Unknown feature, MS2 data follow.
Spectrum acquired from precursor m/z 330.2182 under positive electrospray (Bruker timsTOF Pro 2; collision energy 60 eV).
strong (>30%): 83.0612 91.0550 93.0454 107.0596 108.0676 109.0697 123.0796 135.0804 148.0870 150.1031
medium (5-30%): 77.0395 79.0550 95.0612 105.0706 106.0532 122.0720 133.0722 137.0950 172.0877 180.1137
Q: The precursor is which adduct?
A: [M+H]+
Q: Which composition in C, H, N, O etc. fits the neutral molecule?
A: C19H27N3O2
Q: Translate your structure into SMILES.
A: n1c(C)cc(N2CCC(C)CC2c2ccc(CC)o2)nc1COC
